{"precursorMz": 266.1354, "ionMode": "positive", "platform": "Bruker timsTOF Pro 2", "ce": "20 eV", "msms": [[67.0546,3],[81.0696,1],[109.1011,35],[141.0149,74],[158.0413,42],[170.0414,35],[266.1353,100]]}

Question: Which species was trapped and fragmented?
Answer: [M+H-CH3OH]+
Question: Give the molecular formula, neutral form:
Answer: C16H21F2NO2
Question: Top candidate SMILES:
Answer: COCCC1(CNC(=O)c2cc(F)ccc2F)CCCC1
Question: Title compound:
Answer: 2,5-difluoro-N-{[1-(2-methoxyethyl)cyclopentyl]methyl}benzamide
